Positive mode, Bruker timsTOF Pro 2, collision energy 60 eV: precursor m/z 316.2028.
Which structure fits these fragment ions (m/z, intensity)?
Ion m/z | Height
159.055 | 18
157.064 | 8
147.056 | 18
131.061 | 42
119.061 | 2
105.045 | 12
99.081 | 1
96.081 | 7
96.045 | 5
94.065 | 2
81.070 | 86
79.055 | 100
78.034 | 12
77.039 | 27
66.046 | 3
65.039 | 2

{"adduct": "[M+H]+", "precursor_ion": "C18H26N3O2+", "fragments": "159.055 C9H7N2O+, 131.061 C8H7N2+, 81.070 C6H9+, 79.055 C6H7+, 77.039 C6H5+", "formula": "C18H25N3O2", "groups": "tertiary amine, pyridine, pyrimidine", "smiles": "CCOC1CC(N(C)Cc2cc(=O)n3ccccc3n2)C1(C)C"}
